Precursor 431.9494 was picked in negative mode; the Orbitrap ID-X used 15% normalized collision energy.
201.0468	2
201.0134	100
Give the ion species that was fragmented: [M-H]-
Monoisotopic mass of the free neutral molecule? 432.9566
What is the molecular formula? C14H13BrFN3O3S2
Structural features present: amide, aniline nitrogen, sulfonamide, benzene ring, thiophene, aryl fluoride, aryl bromide
Annotated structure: CN1c2ccc(F)cc2N(CCNC(=O)c2cc(Br)cs2)S1(=O)=O
